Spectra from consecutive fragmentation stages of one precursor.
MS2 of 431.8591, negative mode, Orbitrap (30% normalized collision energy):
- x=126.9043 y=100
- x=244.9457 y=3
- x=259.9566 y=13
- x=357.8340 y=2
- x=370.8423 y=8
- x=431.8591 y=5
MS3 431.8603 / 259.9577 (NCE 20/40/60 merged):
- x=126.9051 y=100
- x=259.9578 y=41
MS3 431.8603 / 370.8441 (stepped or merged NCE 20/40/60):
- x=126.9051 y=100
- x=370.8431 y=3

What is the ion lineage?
C9H8I2NO3-, minus CHIO2 gives C8H7INO-
C9H8I2NO3-, minus CH3NO2 gives C8H5I2O-
Which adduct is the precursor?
[M-H]-
Formula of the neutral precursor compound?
C9H9I2NO3
Biosynthetic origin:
Amino acids and Peptides / Small peptides
Resolved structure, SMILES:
C(c1cc(I)c(O)c(I)c1)C(N)C(=O)O
Common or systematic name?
3,5-Diiodo-L-tyrosine
Where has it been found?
Homo sapiens
